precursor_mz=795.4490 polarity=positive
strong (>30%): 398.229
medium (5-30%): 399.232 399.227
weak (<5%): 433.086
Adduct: [2M+H]+
Formula: C18H26F3N7
Precursor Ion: C36H53F6N14+
Instrument: Bruker timsTOF Pro 2
Collision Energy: 20 eV
Ccs: 268.0
